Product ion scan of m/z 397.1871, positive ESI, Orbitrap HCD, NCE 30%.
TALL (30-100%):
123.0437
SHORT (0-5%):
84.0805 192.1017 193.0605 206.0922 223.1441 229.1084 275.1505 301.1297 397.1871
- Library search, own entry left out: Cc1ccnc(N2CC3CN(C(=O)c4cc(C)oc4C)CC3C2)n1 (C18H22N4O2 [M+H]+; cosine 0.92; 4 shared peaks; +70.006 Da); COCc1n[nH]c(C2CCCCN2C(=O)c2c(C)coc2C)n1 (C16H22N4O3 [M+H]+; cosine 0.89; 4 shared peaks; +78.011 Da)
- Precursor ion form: [M+H]+
- Top-ranked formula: C21H24N4O4
- List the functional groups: amide; pyrrolidine; furan; pyrazole
- What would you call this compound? N-[1-(2,5-dimethylfuran-3-carbonyl)pyrrolidin-3-yl]-N-methyl-3-(5-methylfuran-2-yl)-1H-pyrazole-5-carboxamide
- Which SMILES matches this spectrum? Cc1ccc(-c2cc(C(=O)N(C)C3CCN(C(=O)c4cc(C)oc4C)C3)[nH]n2)o1
